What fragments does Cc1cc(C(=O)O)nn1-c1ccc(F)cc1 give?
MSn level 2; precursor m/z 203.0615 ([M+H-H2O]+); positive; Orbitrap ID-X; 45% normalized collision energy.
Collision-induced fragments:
**Medium (5-30%)** 107.0290, 128.0492, 148.0556
**Tall (above 30% of base peak)** 134.0400, 160.0432 [C9H5FN2+]
